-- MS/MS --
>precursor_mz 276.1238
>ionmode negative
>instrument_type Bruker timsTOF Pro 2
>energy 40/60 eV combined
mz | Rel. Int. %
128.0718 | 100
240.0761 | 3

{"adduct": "[M-H]-", "candidate_formulas": "C15H19NO4 (-1.2 ppm), C9H20N5O3P (+2.5 ppm), C6H18F3N7S (+5.1 ppm), C12H20FNO5 (-5.3 ppm), C13H24FNS2 (-8.5 ppm); 15 CHNOPSFCl formulas within 10 ppm", "formula": "C15H19NO4", "precursor_ion": "C15H18NO4-", "smiles": "Cc1cc(C)c(C(=O)O)cc1NC(=O)C1CCCCO1"}
